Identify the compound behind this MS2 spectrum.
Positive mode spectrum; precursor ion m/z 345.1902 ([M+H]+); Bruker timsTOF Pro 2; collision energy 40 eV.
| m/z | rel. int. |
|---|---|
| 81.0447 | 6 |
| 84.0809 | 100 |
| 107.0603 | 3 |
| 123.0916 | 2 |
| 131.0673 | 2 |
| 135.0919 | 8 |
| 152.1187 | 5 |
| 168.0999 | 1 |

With [M+H]+ as the ion type, we get M = 345.1902 - 1.0073 = 344.1829.
Got 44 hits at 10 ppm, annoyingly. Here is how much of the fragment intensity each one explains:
C16H23F3N4O +1.5 ppm, 100%
C14H20N10O +2.2 ppm, 100%
C18H24N4O3 -5.6 ppm, 100%
C13H24N6O5 +6.1 ppm, 100%
Tied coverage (C16H23F3N4O / C14H20N10O). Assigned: C16H23F3N4O | +1.5 ppm | RDBE 6
Annotated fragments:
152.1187 C8H14N3+, loss of C8H10F3NO
135.0919 C8H11N2+, loss of C8H13F3N2O
107.0603 C6H7N2+, loss of C10H17F3N2O
84.0809 C5H10N+, loss of C11H14F3N3O; tetrahydropyridinium (piperidine type)
81.0447 C4H5N2+, loss of C12H19F3N2O
Structural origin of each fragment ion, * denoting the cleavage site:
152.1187 *N1CCCCC1c1cn[nH]c1
135.0919 *CCCCC(*)c1cn[nH]c1
107.0603 *CCC(*)c1cn[nH]c1
84.0809 *C1CCCCN1*
All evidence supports C16H23F3N4O with the connectivity O=C(NC1CCC(C(F)(F)F)CC1)N1CCCCC1c1cn[nH]c1.
